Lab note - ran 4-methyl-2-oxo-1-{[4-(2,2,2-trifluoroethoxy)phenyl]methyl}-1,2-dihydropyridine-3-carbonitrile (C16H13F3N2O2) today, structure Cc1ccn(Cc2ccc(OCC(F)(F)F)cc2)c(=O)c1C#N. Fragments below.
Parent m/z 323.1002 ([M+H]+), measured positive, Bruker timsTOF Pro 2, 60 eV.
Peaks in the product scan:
**up to 5%** 91.0554
**5 to 30%** 106.0425,83.0104 [C2H2F3+],77.0393
**over 30%** 189.0531 [C9H8F3O+],107.0503,78.0478
Ion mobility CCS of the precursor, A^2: 195.8
